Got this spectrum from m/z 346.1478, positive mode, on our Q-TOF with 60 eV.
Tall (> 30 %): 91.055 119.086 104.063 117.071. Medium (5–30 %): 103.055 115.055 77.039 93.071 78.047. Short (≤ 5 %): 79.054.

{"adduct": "[M+H]+", "formula": "C19H23NO3S", "smiles": "C(=O)(Cc1cccc(S(=O)(=O)CC)c1)NCc1ccc(CC)cc1", "name": "2-[3-(ethanesulfonyl)phenyl]-N-[(4-ethylphenyl)methyl]acetamide"}
